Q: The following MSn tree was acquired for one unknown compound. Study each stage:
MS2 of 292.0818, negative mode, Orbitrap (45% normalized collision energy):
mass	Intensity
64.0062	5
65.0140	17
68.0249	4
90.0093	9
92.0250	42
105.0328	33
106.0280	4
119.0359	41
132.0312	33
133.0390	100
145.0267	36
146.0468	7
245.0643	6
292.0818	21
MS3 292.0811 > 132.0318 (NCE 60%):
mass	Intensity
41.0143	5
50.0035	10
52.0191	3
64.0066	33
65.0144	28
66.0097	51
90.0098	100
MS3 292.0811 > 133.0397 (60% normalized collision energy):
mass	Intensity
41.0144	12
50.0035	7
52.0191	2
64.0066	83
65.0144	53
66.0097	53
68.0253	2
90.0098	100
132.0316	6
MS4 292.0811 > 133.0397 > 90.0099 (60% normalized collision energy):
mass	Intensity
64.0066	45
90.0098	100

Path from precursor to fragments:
C13H9F3N5- -(C8H7F3)-> C5H2N5-
C13H9F3N5- -(C8H6F3)-> C5H3N5- -(CH3N2)-> C4N3-
Adduct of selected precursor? [M-H]-. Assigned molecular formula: C13H10F3N5. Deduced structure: c12ncnc(NCc3cccc(C(F)(F)F)c3)c1cn[nH]2.
